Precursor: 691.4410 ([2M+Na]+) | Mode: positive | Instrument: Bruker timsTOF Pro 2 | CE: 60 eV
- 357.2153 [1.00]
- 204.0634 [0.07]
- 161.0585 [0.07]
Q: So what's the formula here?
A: C19H30N2O3
Q: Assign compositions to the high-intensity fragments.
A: 357.2153 C19H30N2NaO3+, 204.0634 C9H11NNaO3+
Q: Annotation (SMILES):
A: COCC(NC(=O)N1CCC(C2CCCC2)CC1)c1ccc(C)o1
